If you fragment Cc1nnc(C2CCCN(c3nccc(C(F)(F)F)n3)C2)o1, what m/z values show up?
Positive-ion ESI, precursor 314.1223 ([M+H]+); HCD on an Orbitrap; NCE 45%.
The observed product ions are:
mz: [57.045, 67.054, 82.065, 110.060, 123.092, 125.071, 137.071, 151.086, 190.059, 202.059, 230.090, 255.085, 258.085, 272.112]
h: [0.052, 0.033, 0.047, 0.030, 0.030, 0.091, 0.031, 1.000, 0.067, 0.023, 0.105, 0.037, 0.033, 0.051]
ion: ["C2H5N2+", "C5H7+", "C5H8N+", "C6H8NO+", "C7H11N2+", "C6H9N2O+", "C7H9N2O+", "C8H11N2O+", "C7H7F3N3+", "C8H7F3N3+", "C10H11F3N3+", null, null, "C11H13F3N5+"]
